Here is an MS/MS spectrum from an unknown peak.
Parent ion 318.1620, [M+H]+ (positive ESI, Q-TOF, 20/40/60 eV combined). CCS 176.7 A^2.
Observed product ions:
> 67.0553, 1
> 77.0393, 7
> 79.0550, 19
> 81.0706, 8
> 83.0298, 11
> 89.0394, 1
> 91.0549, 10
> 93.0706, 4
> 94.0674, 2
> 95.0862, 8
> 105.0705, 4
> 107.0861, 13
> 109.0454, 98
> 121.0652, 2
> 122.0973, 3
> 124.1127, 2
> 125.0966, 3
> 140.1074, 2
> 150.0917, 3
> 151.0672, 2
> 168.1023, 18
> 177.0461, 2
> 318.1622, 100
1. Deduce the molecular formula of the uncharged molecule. C17H20FN3O2
2. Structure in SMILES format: OCC12CCCC1CN(c1nc(Cc3ccc(F)cc3)no1)C2
